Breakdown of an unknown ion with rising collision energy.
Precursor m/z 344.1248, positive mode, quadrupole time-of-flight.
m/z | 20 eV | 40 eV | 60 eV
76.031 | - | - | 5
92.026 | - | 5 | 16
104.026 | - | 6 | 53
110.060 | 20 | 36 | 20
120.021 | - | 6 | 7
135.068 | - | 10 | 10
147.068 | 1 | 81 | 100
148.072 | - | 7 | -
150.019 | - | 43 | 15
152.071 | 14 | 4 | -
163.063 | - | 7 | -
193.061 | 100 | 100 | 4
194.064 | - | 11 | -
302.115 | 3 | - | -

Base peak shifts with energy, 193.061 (C9H9N2O3+) first, then 147.068 (C9H9NO+) at the top of the ramp.
1. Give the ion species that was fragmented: [M+H]+
2. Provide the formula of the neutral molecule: C17H17N3O5
3. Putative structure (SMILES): CC(=O)Nc1cccc(OCCNC(=O)c2ccc([N+](=O)[O-])cc2)c1
